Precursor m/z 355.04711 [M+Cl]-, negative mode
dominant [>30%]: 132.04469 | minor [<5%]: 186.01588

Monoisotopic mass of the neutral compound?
320.0773
Give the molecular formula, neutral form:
C16H11F3N2O2
Groups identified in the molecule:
amide; benzene ring; pyridine; furan; trifluoromethyl
Resolved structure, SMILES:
Cc1ccc2oc(C(=O)Nc3ccc(C(F)(F)F)cc3)cc2n1
Instrument:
Orbitrap ID-X
Collision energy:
60% (normalized)
